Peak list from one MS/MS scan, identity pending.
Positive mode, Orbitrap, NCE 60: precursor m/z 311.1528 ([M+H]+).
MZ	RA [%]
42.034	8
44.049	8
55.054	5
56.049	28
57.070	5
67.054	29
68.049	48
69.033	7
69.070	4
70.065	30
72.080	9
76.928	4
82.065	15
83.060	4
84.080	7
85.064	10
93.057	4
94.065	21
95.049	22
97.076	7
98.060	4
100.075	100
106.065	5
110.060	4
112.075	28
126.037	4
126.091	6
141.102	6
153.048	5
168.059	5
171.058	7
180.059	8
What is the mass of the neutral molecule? 310.1463
Which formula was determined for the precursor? C14H23N4O2S+
Q: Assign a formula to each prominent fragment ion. 112.075 C6H10NO+; 100.075 C5H10NO+; 95.049 C6H7O+; 94.065 C6H8N+; 70.065 C4H8N+; 68.049 C4H6N+; 67.054 C5H7+; 56.049 C3H6N+
Calculated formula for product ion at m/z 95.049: C6H7O+
The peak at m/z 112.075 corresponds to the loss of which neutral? C8H13N3OS
Key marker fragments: 100.075 = methylene-morpholinium
Q: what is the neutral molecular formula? C14H22N4O2S
What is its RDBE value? 6
Does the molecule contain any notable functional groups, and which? tertiary amine, aniline nitrogen, morpholine
Predicted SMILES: C1CC(c2nsc(N3CC(N4CCOCC4)C3)n2)CCO1
